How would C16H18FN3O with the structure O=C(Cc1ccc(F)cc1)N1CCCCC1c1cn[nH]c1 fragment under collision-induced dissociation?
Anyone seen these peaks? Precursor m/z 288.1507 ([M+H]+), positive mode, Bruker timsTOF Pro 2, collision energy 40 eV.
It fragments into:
80.0499 : 11 <C5H6N+>; 81.0454 : 51; 84.0811 : 63 <C5H10N+>; 107.0606 : 31 <C6H7N2+>; 109.0451 : 100 <C7H6F+>; 123.0921 : 13 <C7H11N2+>; 135.0921 : 65 <C8H11N2+>; 152.1188 : 21 <C8H14N3+>
CCS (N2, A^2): 167.5
